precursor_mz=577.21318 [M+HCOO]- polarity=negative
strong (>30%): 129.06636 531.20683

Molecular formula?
C26H33FN4O5S
Canonical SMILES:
Cc1ncsc1-c1ccc(CNC(=O)C2CC(O)CN2C(=O)C(NC(=O)C2(F)CC2)C(C)(C)C)c(O)c1
Which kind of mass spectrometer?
Orbitrap ID-X
Collision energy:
stepped or merged NCE 15/20/60
